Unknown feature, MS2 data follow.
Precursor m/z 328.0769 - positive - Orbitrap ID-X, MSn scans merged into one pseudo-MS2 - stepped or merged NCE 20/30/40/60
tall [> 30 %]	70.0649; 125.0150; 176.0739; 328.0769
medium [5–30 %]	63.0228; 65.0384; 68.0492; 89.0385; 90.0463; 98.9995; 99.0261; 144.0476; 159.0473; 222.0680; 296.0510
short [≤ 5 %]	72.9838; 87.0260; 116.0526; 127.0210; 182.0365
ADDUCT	[M+H]+
FORMULA	C15H18ClNO3S
SMILES	COC(=O)CSC1CCN(C(=O)Cc2ccccc2Cl)C1
